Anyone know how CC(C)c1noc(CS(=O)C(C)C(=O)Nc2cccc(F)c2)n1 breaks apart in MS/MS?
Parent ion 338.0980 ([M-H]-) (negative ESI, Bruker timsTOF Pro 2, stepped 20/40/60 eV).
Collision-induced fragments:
>30%: 110.040 [C6H5FN-]	171.024 [C6H7N2O2S-]	183.060 [C8H11N2OS-]
5-30%: 90.034 [C6H4N-]	109.040 [C5H5N2O-]	114.001 [C4H4NOS-]	124.064 [C6H8N2O-]	125.071 [C6H9N2O-]	164.052 [C9H7FNO-]	166.067 [C9H9FNO-]	213.027 [C9H8FNO2S-]
<5%: 128.976 [C3HN2O2S-]	182.062	212.018 [C9H7FNO2S-]	288.115
Ion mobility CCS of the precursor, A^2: 181.3
